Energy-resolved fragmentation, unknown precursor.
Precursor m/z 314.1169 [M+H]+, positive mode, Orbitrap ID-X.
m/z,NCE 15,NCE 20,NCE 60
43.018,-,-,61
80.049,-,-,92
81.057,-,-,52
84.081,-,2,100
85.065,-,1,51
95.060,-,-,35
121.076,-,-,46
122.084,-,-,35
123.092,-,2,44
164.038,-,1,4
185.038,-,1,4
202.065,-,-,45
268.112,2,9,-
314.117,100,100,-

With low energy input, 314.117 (C13H20N3O4S+) is the prominent product ion; with high energy input, 84.081 (C5H10N+) is.
1. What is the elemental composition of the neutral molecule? C13H19N3O4S
2. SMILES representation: Cn1nc(C2CC2)cc1S(=O)(=O)N1CCCC1(C)C(=O)O
